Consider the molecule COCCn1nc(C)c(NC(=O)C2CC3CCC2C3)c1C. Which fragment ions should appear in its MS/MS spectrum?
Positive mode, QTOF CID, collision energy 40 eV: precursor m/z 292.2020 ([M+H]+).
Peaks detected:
95.087 100 C7H11+
121.077 11 C7H9N2+
123.089 10
138.104 26 C7H12N3+
170.129 14 C8H16N3O+
234.161 24 C13H20N3O+
260.177 33 C15H22N3O+
292.203 83 C16H26N3O2+
